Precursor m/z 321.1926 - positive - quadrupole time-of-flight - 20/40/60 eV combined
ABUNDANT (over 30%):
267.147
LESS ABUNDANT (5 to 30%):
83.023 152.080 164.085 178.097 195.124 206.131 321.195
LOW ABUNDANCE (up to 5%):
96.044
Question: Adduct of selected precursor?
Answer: [M+H]+
Question: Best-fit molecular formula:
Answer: C16H24N4O3
Question: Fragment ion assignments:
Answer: 267.147 C12H19N4O3+; 195.124 C9H15N4O+; 178.097 C9H12N3O+; 164.085 C8H10N3O+; 96.044 C5H6NO+
Question: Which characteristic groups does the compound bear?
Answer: amide, methoxy, piperazine, pyrimidine
Question: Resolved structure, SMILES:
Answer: COc1ccnc(N2CCN(C(=O)C(C)OCC3CC3)CC2)n1
